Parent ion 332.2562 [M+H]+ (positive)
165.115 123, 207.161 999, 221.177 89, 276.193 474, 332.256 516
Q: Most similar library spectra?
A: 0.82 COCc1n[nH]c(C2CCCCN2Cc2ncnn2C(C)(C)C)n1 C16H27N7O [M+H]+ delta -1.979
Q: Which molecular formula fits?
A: C17H29N7
Q: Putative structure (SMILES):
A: CC(C)c1nc(C2CCCCN2Cc2ncnn2C(C)(C)C)n[nH]1
Q: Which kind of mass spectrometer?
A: Bruker timsTOF Pro 2
Q: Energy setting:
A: 20 eV
Q: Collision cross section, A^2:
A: 181.9
